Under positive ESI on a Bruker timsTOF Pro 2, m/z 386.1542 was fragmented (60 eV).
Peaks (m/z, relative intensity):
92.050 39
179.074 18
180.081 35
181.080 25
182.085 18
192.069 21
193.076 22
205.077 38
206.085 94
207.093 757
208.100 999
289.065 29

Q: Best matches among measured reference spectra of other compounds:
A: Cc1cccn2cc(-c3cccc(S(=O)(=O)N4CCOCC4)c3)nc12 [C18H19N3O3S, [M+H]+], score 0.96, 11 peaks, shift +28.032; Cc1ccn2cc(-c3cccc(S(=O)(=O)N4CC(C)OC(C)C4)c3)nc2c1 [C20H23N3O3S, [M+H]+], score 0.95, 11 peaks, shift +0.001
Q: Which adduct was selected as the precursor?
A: [M+H]+
Q: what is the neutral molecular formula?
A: C20H23N3O3S
Q: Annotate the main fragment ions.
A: 207.093 C14H11N2+; 205.077 C14H9N2+
Q: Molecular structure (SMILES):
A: Cc1cccn2cc(-c3cccc(S(=O)(=O)N4CC(C)OC(C)C4)c3)nc12
